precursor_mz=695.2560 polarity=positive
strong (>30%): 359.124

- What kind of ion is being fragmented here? [2M+Na]+
- Determine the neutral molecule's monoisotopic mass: 336.1335
- Formula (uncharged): C17H16N6O2
- MS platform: Bruker timsTOF Pro 2
- Which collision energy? 20/40/60 eV combined
- Collision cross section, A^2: 248.0
